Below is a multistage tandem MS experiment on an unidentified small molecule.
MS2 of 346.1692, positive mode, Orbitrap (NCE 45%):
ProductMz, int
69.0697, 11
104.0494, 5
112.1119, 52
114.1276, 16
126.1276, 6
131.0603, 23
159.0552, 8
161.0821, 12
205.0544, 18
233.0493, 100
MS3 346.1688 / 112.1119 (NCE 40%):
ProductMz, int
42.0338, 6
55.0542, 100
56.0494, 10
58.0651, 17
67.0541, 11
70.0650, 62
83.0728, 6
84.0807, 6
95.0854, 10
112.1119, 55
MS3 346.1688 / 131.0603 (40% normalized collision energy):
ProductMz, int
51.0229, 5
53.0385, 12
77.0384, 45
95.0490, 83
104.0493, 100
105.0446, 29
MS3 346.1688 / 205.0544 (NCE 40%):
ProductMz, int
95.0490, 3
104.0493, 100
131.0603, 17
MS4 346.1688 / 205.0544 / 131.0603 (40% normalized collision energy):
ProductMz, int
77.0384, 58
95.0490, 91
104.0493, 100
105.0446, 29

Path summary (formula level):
C17H24N5OS+, minus C10H10N4OS gives C7H14N+
C17H24N5OS+, minus C8H15NO gives C9H9N4S+
adduct	[M+H]+
formula	C17H23N5OS
smiles	CC1CCCC(C)N1C(=O)CSc1nnc(-c2ccccc2)n1N
